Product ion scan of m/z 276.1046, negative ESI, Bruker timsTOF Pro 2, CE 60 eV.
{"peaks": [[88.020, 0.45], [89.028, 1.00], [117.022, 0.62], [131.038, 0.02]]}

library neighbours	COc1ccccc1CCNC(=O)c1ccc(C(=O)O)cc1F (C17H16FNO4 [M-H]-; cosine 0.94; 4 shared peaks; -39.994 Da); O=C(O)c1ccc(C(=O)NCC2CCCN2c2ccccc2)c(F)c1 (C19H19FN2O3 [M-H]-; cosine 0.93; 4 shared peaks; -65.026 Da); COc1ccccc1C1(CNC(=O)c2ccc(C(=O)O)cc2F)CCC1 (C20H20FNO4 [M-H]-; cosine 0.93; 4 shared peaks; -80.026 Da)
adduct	[M-H]-
formula	C15H16FNO3
name	4-[({[1,1'-bi(cyclopropane)]-1-yl}methyl)carbamoyl]-3-fluorobenzoic acid
smiles	O=C(O)c1ccc(C(=O)NCC2(C3CC3)CC2)c(F)c1
